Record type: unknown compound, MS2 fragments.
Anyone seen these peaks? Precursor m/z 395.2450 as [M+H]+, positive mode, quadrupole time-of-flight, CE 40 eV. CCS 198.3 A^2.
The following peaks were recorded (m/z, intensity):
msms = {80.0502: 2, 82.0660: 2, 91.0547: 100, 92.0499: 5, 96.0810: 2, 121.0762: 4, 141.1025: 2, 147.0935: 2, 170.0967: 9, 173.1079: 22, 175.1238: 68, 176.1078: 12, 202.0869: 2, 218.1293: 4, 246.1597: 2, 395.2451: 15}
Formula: C23H30N4O2
Smiles: O=C(NC1CCN(Cc2ccncc2)CC1)C1CN(Cc2ccccc2)CCO1
